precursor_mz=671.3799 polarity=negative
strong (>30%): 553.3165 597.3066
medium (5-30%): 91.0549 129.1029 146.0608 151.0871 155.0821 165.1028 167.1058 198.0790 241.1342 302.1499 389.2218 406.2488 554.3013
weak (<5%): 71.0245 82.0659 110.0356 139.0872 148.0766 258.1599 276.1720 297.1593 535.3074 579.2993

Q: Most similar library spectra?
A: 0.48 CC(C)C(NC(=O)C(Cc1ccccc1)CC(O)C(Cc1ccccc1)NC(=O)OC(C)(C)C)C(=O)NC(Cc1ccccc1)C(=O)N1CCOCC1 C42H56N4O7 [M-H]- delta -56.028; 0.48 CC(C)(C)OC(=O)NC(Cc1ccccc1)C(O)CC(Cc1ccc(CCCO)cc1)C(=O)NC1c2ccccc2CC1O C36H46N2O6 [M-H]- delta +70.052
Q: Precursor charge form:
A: [M-H]-
Q: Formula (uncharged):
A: C39H52N4O6
Q: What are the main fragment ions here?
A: 597.3066 C35H41N4O5-, 553.3165 C34H41N4O3-, 129.1029 C6H13N2O-
Q: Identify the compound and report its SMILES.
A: CC(C)CC(NC(=O)C(Cc1ccccc1)CC(O)C(Cc1ccccc1)NC(=O)OC(C)(C)C)C(=O)NC(Cc1ccccc1)C(N)=O
Q: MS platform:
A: Orbitrap ID-X
Q: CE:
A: NCE 15/20/60 merged
